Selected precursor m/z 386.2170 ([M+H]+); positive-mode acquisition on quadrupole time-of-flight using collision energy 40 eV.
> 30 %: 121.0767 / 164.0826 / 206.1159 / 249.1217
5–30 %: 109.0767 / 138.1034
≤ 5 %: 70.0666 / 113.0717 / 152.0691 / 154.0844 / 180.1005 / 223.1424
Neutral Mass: 385.2089
Precursor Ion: C18H27F3N5O+
Fragments: 249.1217 C11H16F3N2O+, 206.1159 C10H15F3N+, 164.0826 C8H10N3O+, 152.0691 C6H9F3N+
Formula: C18H26F3N5O
Rdbe: 7
Groups: tertiary amine; urea; piperidine; trifluoromethyl
Smiles: Cc1cncc(CCNC(=O)NC2CC(N3CCC(C(F)(F)F)CC3)C2)n1
